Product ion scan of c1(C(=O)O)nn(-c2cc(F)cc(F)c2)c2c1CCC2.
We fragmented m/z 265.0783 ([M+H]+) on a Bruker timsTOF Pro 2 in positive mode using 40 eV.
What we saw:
113.020:10[C6H3F2+] 140.032:4 152.032:2 153.039:65 164.031:4 166.047:3 178.047:4 179.049:4 191.042:16[C10H5F2N2+] 192.063:6 202.048:3[C12H6F2N+] 203.054:4[C12H7F2N+] 204.050:2[C11H6F2N2+] 219.073:7[C12H9F2N2+] 245.053:5 247.069:100[C13H9F2N2O+]
CCS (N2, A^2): 156.7
